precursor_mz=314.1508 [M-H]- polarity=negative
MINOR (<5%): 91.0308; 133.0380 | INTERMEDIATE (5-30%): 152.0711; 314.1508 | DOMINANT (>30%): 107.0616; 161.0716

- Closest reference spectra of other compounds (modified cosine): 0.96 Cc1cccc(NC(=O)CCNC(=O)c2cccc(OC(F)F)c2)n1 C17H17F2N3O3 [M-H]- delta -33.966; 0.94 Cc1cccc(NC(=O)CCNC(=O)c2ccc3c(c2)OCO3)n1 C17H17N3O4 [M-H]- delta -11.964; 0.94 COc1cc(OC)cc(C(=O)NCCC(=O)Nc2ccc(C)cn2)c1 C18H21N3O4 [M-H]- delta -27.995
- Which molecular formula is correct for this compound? C17H21N3O3
- double_bond_equivalents: 9
- Structure, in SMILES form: Cc1cccc(NC(=O)CCNC(=O)c2occc2C(C)C)n1
- Which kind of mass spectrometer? Bruker timsTOF Pro 2
- CE: stepped 20/40/60 eV
- CCS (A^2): 179.3
